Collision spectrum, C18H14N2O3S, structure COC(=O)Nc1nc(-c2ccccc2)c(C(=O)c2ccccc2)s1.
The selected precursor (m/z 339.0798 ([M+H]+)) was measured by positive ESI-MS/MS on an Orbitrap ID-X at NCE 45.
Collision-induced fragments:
big peaks [>30%]	105.0334, 229.0067, 307.0536
small peaks [<5%]	95.0491, 161.0056
